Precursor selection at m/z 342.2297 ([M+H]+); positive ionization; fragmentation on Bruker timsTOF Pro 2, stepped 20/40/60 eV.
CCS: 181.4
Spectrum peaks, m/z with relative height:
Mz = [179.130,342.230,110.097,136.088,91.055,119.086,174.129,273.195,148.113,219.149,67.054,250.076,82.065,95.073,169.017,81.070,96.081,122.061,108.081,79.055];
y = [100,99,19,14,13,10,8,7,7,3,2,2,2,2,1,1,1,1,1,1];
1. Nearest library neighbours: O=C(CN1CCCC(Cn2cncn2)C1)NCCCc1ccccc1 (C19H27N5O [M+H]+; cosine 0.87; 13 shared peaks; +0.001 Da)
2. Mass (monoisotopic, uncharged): 341.2216
3. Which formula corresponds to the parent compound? C19H27N5O
4. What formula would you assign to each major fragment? 179.130 C9H15N4+; 136.088 C7H10N3+; 119.086 C9H11+; 110.097 C7H12N+; 91.055 C7H7+
5. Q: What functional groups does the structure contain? amide; tertiary amine; benzene ring; piperidine
6. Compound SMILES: Cc1ccccc1CCNC(=O)CN1CCCC(Cn2cncn2)C1
